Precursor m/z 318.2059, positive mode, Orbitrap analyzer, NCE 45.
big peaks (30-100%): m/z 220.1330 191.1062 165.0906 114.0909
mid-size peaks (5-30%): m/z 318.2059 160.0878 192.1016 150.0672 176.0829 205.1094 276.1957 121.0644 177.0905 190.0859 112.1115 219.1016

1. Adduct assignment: [M+H]+
2. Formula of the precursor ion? C19H28NO3+
3. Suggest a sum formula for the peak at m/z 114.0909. C6H12NO+
4. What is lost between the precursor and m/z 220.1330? C6H10O
5. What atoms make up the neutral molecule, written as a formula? C19H27NO3
6. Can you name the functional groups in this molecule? ketone; methoxy; tertiary amine; benzene ring
7. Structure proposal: COc1cc2c(cc1OC)C1CC(=O)C(CCCC)CN1CC2
